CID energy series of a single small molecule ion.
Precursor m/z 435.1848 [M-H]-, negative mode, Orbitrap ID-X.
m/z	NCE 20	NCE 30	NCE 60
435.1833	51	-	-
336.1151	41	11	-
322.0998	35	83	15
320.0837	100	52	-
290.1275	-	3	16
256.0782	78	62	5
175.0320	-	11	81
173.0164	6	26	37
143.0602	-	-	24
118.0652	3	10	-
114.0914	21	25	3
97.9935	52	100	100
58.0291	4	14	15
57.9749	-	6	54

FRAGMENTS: 290.1275 C18H16N3O-, 175.0320 C9H7N2S-, 173.0164 C9H5N2S-, 118.0652 C8H8N-, 114.0914 C6H12NO-, 97.9935 C3H2N2S-, 58.0291 C2H4NO-, 57.9749 CNS-
FORMULA: C24H28N4O2S
SMILES: Cc1ccc(CNC(=O)c2ccc(-n3ccnc3SCC(=O)NC(C)(C)C)cc2)cc1
